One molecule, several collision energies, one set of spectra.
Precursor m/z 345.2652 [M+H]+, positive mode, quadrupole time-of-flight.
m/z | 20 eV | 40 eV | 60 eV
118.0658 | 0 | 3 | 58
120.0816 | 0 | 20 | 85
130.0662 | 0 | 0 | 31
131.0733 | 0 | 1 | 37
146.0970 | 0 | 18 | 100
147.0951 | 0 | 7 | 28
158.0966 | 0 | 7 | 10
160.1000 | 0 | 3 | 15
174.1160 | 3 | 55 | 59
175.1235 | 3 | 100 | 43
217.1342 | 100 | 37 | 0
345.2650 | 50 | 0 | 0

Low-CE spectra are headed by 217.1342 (C13H17N2O+); high-CE spectra are headed by 146.0970 (C10H12N+).
Question: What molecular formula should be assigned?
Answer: C20H32N4O
Question: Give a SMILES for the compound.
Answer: CC(=O)N1CCN(c2ccccc2CNCC2CCCN(C)C2)CC1
